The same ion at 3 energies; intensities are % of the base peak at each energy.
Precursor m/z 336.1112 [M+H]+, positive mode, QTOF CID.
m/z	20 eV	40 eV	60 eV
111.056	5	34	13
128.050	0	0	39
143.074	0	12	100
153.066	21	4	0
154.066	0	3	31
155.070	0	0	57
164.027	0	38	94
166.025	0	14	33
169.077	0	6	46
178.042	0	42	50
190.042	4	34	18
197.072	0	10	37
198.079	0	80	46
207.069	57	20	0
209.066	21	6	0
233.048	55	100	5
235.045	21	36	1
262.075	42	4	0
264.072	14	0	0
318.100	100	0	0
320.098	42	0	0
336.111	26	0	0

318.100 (C16H17ClN3O2+) dominates at low energy and 143.074 (C10H9N+) at high energy.
Identify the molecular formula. C16H18ClN3O3
Resolved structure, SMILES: CC(CNC(=O)N1CCn2c(cc3ccc(Cl)cc32)C1)C(=O)O
